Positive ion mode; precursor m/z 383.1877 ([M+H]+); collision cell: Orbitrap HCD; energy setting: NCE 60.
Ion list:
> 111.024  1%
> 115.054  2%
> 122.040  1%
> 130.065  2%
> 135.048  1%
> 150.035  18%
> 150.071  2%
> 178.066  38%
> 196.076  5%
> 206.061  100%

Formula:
C21H23FN4O2
What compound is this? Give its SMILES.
c1cc(F)c(C(=O)N2CCN(c3cnccc3C)CC2)cc1N1CCCC1=O
Structure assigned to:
1-{4-fluoro-3-[4-(4-methylpyridin-3-yl)piperazine-1-carbonyl]phenyl}pyrrolidin-2-one
